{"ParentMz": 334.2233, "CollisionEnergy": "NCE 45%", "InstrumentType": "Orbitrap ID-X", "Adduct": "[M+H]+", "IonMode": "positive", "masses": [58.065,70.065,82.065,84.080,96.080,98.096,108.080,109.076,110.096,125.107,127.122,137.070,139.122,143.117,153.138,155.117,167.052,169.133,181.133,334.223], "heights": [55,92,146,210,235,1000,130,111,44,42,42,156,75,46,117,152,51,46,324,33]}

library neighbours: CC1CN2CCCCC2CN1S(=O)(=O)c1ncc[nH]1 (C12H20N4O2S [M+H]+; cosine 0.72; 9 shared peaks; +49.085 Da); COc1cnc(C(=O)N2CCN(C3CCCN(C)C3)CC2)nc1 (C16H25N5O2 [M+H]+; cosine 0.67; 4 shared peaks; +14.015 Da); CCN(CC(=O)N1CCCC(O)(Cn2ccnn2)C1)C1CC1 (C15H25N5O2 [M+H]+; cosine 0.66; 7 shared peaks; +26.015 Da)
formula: C17H27N5O2
groups: amide, lactam, tertiary amine, pyrazole
smiles: CCN1CCCC(N2CC(NC(=O)Cc3cc(C)nn3C)C2)C1=O
